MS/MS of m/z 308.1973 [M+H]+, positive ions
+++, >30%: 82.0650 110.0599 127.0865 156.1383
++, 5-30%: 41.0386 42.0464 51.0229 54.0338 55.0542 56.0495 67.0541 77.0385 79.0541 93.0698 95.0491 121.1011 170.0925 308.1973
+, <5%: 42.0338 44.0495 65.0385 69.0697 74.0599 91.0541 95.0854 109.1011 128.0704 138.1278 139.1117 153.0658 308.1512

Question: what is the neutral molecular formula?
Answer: C16H25N3O3
Question: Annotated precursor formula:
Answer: C16H26N3O3+
Question: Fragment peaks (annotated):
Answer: 156.1383 C9H18NO+; 127.0865 C6H11N2O+; 110.0599 C6H8NO+; 82.0650 C5H8N+; 54.0338 C3H4N+
Question: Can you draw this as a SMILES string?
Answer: CCc1nc(CNC(=O)NC2CCOC23CCCCC3)co1
Question: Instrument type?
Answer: Orbitrap ID-X, MSn scans merged into one pseudo-MS2
Question: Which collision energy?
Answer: stepped or merged NCE 20/30/40/60
